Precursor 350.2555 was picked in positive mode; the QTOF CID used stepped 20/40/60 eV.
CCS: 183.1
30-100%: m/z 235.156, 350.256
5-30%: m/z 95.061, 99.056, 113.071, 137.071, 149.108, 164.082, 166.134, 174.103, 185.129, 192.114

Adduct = [M+H]+
Formula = C18H31N5O2
Smiles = Cn1cncc1C1CCN(C(=O)NCCN2CCOCC2(C)C)CC1
